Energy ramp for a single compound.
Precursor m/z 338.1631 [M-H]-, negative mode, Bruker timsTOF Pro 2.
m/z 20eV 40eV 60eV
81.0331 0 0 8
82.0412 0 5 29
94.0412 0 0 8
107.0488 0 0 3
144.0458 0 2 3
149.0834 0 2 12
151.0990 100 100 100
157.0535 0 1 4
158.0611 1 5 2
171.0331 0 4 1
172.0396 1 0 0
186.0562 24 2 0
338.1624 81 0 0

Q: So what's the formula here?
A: C18H21N5O2
Q: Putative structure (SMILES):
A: COc1cccc2[nH]cc(CC(=O)N3CCCC(c4nnc[nH]4)C3)c12
